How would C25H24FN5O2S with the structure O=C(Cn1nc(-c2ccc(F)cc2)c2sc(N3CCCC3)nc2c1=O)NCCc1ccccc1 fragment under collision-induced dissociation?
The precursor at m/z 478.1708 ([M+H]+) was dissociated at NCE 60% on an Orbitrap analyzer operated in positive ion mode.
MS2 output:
strong (> 30 %) at m/z 192.060, 286.083, 329.089.
medium (5–30 %) at m/z 70.065, 114.038, 150.036, 217.024, 224.050, 230.110, 242.110, 301.070.
weak (≤ 5 %) at m/z 55.054, 97.076, 190.013, 208.055, 210.071, 244.036, 259.072, 273.038, 301.101.
